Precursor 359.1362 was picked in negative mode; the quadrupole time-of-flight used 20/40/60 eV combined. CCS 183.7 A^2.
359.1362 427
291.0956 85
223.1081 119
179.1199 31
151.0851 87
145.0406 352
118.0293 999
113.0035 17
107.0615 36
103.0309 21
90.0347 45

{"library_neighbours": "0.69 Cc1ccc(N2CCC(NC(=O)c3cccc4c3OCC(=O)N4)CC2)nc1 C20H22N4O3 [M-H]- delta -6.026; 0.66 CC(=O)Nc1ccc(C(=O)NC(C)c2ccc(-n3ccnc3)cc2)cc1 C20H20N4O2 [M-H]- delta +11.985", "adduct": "[M+HCOO]-", "formula": "C16H18N4O3", "fragments": "145.0406 C8H5N2O-, 118.0293 C7H4NO-, 90.0347 C6H4N-", "smiles": "N#Cc1cccc(OCc2cn(CC3(O)CCCOC3)nn2)c1"}
